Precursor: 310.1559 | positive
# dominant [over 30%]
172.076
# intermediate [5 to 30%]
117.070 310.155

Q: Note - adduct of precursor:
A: [M+H]+
Q: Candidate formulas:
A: C9H21FN7O2P (+2.5 ppm), C18H19N3O2 (+2.9 ppm), C8H20FN9OS (-3.0 ppm), C15H23N3O2S (-8.0 ppm); 26 CHNOPSFCl formulas within 10 ppm
Q: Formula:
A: C18H19N3O2
Q: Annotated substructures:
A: alcohol, benzene ring, pyrazole
Q: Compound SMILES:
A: Cc1ccc(-c2cnc(Cn3ncc4c3CC(O)CC4)o2)cc1
Q: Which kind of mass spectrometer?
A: Bruker timsTOF Pro 2
Q: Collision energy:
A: 20 eV
Q: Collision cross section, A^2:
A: 180.1
